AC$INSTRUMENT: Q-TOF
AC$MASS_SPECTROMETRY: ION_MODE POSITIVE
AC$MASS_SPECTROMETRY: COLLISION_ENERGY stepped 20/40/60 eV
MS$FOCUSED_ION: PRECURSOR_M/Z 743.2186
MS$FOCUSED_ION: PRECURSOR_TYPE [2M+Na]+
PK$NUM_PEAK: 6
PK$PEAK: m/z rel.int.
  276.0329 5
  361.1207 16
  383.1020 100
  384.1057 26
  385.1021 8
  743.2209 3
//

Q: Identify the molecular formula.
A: C18H20N2O4S
Q: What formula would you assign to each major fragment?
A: 276.0329 C13H10NO4S+
Q: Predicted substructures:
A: amide, sulfonamide, benzene ring, piperidine, furan
Q: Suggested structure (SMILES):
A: O=C(c1ccco1)N1CCc2cc(S(=O)(=O)N3CCCCC3)ccc21
